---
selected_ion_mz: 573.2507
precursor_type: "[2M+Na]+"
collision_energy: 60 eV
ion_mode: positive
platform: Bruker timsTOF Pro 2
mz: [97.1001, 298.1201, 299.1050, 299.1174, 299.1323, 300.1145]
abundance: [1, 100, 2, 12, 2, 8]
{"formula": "C11H21N3O3S", "precursor_ion": "C22H42N6NaO6S2+", "smiles": "CC(=O)NC1CCCN(S(=O)(=O)N2CCCC2)C1"}
